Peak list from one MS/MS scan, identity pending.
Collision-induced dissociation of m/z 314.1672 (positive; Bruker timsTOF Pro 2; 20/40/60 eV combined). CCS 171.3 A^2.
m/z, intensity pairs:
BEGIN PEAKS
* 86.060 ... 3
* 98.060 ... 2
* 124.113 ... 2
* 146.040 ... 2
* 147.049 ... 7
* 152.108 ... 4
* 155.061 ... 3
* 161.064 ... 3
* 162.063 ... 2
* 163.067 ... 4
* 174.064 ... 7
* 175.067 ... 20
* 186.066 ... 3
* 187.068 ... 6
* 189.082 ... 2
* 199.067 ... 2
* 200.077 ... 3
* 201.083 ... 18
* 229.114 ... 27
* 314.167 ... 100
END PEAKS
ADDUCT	[M+H]+
FORMULA	C18H20FN3O
SMILES	O=C1CCCN1C1CCCN(c2ccnc3cc(F)ccc23)C1
